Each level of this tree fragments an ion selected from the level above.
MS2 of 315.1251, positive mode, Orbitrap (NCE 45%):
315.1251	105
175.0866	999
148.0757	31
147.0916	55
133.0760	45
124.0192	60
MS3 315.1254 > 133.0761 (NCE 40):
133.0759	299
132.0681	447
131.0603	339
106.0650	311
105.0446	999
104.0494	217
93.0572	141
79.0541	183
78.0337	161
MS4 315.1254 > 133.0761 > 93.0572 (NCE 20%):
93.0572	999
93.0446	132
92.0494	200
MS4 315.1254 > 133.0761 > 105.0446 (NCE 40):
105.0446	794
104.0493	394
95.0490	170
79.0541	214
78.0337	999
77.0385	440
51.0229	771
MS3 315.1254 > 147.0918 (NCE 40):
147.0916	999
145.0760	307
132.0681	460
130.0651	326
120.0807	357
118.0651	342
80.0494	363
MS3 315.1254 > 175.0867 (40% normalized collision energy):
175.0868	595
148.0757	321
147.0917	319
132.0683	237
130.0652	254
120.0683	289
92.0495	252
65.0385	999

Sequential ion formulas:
C16H16FN4O2+ -(C8H7FN2O2)-> C8H9N2+ -(C2H2N)-> C6H7N+
C16H16FN4O2+ -(C8H7FN2O2)-> C8H9N2+ -(C2H4)-> C6H5N2+
C16H16FN4O2+ -(C7H5FN2O2)-> C9H11N2+
C16H16FN4O2+ -(C6H5FN2O)-> C10H11N2O+
- What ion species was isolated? [M+H]+
- What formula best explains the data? C16H15FN4O2
- Annotation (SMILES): O=C(NCc1cncc(N2CCCC2=O)c1)c1cncc(F)c1
